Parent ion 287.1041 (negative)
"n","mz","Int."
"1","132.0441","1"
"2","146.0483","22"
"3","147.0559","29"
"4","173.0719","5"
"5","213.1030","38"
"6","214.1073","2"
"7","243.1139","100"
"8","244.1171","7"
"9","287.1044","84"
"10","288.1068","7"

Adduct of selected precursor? [M-H]-. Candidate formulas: C15H16N2O4 (+1.3 ppm), C16H12N6 (-3.4 ppm), C15H17ClN4 (-9.7 ppm); 39 CHNOPSFCl formulas within 10 ppm. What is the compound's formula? C15H16N2O4. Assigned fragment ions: 243.1139 C14H15N2O2-, 213.1030 C13H13N2O-, 147.0559 C8H7N2O-. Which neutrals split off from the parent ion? CO2 (carbon dioxide) to 243.1139. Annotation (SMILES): Cc1cccc2nc(N3CC4COCC4(C(=O)O)C3)oc12. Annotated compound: rac-(3aR,6aR)-5-(7-methyl-1,3-benzoxazol-2-yl)-hexahydro-1H-furo[3,4-c]pyrrole-3a-carboxylic acid. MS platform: Bruker timsTOF Pro 2. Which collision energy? 20 eV. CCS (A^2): 173.9.
